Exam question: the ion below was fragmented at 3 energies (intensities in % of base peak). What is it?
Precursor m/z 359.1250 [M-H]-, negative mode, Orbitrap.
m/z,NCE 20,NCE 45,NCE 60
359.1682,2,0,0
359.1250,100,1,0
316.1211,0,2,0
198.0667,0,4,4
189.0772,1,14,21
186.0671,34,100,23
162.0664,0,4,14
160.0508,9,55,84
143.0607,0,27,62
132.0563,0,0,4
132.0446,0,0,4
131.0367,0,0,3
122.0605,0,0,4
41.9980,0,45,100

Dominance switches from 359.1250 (C19H15N6O2-) to 41.9980 (CNO-) across the collision energy range.
Q: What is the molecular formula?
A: C19H16N6O2
Q: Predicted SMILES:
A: O=C(c1cc(-c2ccccc2)n[nH]1)N1CCc2nc3cc[nH]n3c(=O)c2C1
Q: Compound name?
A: 7-[(3-phenyl-1H-pyrazol-5-yl)carbonyl]-5,6,7,8-tetrahydropyrazolo[1,5-a]pyrido[4,3-d]pyrimidin-9(1H)-one
